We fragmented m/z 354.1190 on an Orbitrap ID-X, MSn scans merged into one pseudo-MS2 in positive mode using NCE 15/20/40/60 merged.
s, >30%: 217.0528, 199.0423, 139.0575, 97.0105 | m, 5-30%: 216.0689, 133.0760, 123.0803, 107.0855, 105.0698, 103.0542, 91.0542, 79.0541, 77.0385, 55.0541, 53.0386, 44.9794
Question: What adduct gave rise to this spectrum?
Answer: [M+H]+
Question: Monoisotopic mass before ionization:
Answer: 353.1119
Question: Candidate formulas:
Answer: C17H23NO3S2 (-0.6 ppm), C16H23Cl2F2NO (-2.1 ppm), C16H18F2N3O2P (+3.6 ppm); 41 CHNOPSFCl formulas within 5 ppm
Question: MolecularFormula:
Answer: C17H23NO3S2
Question: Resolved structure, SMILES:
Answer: COc1cc(C)c(C)cc1S(=O)(=O)NCC(C)(C)c1ccsc1
